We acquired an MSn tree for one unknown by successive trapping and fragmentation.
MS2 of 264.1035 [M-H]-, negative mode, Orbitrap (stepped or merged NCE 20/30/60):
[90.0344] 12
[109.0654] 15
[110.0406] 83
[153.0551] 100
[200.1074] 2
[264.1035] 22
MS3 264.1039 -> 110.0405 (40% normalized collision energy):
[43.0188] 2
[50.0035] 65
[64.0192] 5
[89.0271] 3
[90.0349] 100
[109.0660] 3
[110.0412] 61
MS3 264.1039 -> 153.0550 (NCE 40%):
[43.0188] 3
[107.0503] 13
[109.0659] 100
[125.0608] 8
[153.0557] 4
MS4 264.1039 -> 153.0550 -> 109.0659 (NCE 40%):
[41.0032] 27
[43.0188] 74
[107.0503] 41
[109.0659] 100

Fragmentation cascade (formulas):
C14H15FNO3- -(C8H10O3)-> C6H5FN-
C14H15FNO3- -(C6H6FN)-> C8H9O3- -(CO2)-> C7H9O-
1. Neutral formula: C14H16FNO3
2. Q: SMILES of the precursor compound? O=C(O)C1CCCCC1C(=O)Nc1ccccc1F
